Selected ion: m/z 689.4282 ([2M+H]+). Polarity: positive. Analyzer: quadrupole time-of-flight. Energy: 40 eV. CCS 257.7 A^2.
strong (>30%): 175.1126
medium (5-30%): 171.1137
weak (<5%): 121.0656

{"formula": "C20H28N2O3", "fragments": "175.1126 C12H15O+, 171.1137 C8H15N2O2+", "rdbe": "8", "smiles": "COc1ccc(C2(NC(=O)C3CC(=O)N(C(C)C)C3)CCCC2)cc1"}
